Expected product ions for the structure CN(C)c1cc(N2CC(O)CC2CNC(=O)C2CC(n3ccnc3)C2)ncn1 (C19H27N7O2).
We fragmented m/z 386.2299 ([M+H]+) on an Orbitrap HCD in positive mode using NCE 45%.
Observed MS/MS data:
{"data": {"221.1395": 1.00, "203.1289": 0.09, "264.1454": 0.05, "207.1239": 0.03, "139.0976": 0.03, "248.1504": 0.03, "318.1926": 0.03, "181.1082": 0.02}}
